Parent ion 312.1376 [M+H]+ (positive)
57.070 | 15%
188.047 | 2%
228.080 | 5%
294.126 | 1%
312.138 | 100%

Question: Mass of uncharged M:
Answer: 311.1304
Question: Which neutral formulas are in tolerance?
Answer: C14H21N3O3S (-0.1 ppm), C12H15F2N7O (-0.9 ppm), C12H23FNO5P (+1.7 ppm), C22H17NO (-2.2 ppm), C16H22ClNO3 (+4.8 ppm); 16 CHNOPSFCl formulas within 5 ppm
Question: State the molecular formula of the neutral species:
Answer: C14H21N3O3S
Question: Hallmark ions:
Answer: 57.070 = butyl cation
Question: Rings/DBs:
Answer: 6
Question: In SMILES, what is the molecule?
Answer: CCOC(=O)N1CCc2nc(NC(=O)C(C)(C)C)sc2C1
Question: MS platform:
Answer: Orbitrap ID-X
Question: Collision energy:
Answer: NCE 20%
